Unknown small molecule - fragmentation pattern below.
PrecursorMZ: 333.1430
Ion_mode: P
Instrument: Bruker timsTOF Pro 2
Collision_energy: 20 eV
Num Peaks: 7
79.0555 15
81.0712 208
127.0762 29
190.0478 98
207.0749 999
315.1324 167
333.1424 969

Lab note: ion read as [M+H]+, so M = 333.1430 - 1.0073 = 332.1357 Da.
formula_candidates=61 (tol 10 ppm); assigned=C15H19F3N2O3; error=+2.8 ppm; rdbe=6
Assign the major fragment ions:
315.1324 C15H18F3N2O2+, loss of water (H2O)
207.0749 C8H10F3N2O+, loss of C7H10O2
190.0478 C8H7F3NO+, loss of C7H13NO2
81.0712 C6H9+, loss of C9H11F3N2O3
The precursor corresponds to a C15H19F3N2O3 species with structure O=C(NCc1cccc(OCC(F)(F)F)n1)C1CCC(O)CC1.
